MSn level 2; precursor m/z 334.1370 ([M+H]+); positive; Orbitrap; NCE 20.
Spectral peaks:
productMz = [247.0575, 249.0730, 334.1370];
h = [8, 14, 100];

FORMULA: C20H19N3S
SMILES: c1ccc(Sc2cccc3ccccc23)c(CNC2=NCCN2)c1
